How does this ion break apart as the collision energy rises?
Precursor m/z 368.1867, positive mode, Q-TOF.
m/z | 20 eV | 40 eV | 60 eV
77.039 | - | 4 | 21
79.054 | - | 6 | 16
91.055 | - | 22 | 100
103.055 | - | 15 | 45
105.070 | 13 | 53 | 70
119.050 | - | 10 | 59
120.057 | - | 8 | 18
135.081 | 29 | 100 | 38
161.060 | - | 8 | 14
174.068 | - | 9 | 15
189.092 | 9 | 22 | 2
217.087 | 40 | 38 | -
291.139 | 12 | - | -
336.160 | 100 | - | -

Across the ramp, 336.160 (C21H22NO3+) is the base peak at the low end and 91.055 (C7H7+) at the high end.
ADDUCT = [M+H]+
FRAGMENTS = 336.160 C21H22NO3+; 291.139 C20H19O2+; 217.087 C13H13O3+; 189.092 C12H13O2+; 174.068 C11H10O2+; 161.060 C10H9O2+; 135.081 C9H11O+; 120.057 C8H8O+
FORMULA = C22H25NO4
SMILES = C(=O)(NCc1ccc(COC)cc1)C1CC12CCOc1ccc(OC)cc12
